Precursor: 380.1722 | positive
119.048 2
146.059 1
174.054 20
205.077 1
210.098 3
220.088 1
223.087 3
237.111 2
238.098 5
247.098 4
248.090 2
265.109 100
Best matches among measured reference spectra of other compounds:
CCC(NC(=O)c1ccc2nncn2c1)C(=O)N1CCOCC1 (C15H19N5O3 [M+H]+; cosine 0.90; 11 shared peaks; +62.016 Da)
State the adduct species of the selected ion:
[M+H]+
Provide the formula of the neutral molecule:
C20H21N5O3
What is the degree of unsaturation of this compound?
13
What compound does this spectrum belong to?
N-[1-(morpholin-4-yl)-1-oxo-3-phenylpropan-2-yl]-[1,2,4]triazolo[4,3-a]pyridine-6-carboxamide
Translate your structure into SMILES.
O=C(NC(Cc1ccccc1)C(=O)N1CCOCC1)c1ccc2nncn2c1
MS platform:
Bruker timsTOF Pro 2
Which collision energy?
40 eV
Collision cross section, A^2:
198.0
